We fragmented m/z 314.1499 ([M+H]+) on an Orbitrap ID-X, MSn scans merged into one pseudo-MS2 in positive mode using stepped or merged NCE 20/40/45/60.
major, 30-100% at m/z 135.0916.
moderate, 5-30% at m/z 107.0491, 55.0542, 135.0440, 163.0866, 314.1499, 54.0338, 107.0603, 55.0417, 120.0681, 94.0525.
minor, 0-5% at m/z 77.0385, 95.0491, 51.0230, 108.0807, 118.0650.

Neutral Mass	313.1426
Precursor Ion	C17H20N3O3+
Fragments	163.0866 C9H11N2O+, 135.0916 C8H11N2+, 135.0440 C8H7O2+, 107.0603 C6H7N2+, 107.0491 C7H7O+, 55.0542 C4H7+, 55.0417 C3H5N+, 54.0338 C3H4N+
Diagnostic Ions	77.0385 = phenyl
Formula	C17H19N3O3
Rdbe	10
Groups	carboxylic acid, amide, benzene ring, imidazole
Smiles	O=C(Cc1cn2c(n1)CCCC2)NCc1ccc(C(=O)O)cc1
